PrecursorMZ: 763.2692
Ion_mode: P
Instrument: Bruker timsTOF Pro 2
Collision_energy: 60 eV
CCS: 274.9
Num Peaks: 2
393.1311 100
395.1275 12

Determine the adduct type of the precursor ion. [2M+Na]+
Neutral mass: 370.1408
Proposed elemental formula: C16H23ClN4O4
